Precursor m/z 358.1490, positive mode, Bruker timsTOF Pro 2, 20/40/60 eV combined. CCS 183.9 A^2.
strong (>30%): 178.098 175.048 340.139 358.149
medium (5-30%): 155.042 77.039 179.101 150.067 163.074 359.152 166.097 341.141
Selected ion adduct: [M+H]+
Neutral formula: C15H18F3N5O2
Which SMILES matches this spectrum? Cn1c(C2CC(O)C(CNc3cccc(C(F)(F)F)n3)C2)n[nH]c1=O
